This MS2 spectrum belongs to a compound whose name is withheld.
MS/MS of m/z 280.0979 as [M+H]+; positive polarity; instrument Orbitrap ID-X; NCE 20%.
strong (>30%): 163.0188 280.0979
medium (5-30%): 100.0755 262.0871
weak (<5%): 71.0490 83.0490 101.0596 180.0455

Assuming [M+H]+, what neutral mass results? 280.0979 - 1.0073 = 279.0906 Da.
Searched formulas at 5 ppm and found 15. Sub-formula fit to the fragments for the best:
C14H14FNO4 -0.2 ppm, 100%
C10H19ClN3O2P +1.0 ppm, 96%
C6H16ClF2N5O3 -1.3 ppm, 80%
C8H15FN5O3P +3.5 ppm, 86%
The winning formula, C14H14FNO4, shows a -0.2 ppm deviation and RDBE 8.
Key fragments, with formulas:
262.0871 C14H13FNO3+, loss of water (H2O)
180.0455 C9H7FNO2+, loss of C5H8O2
163.0188 C9H4FO2+, loss of C5H11NO2
101.0596 C5H9O2+, loss of C9H6FNO2
100.0755 C5H10NO+, loss of C9H5FO3
83.0490 C5H7O+, loss of C9H8FNO3
71.0490 C4H7O+, loss of C10H8FNO3
Possible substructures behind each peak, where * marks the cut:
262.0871 *CC1(NC(=O)c2cc(F)cc3ccoc23)CCOC1
180.0455 *NC(=O)c1cc(F)cc2ccoc12
163.0188 *C(=O)c1cc(F)cc2ccoc12
101.0596 *C1(CO)CCOC1
This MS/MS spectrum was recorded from O=C(NC1(CO)CCOC1)c1cc(F)cc2ccoc12, which has the formula C14H14FNO4.
